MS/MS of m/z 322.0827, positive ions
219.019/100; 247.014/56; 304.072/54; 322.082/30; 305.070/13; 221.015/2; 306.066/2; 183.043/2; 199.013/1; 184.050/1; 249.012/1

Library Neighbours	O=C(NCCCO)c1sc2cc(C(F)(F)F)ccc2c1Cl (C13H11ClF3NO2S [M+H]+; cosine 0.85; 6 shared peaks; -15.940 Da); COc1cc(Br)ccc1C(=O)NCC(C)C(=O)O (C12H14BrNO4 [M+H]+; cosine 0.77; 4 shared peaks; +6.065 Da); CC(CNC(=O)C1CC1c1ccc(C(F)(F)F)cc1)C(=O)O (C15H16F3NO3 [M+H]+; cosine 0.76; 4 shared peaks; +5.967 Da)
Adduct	[M+H]+
Formula	C14H15ClF3NO2
Fragments	304.072 C14H14ClF3NO+; 247.014 C11H7ClF3O+; 219.019 C10H7ClF3+
Neutral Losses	H2O (water) to 304.072
Rdbe	6
Groups	amide, alcohol, benzene ring, trifluoromethyl, aryl chloride
Smiles	CC(O)CNC(=O)C1(c2cc(C(F)(F)F)ccc2Cl)CC1
Name	1-[2-chloro-5-(trifluoromethyl)phenyl]-N-[(2R)-2-hydroxypropyl]cyclopropane-1-carboxamide
Instrument	Bruker timsTOF Pro 2
Collision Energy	20 eV
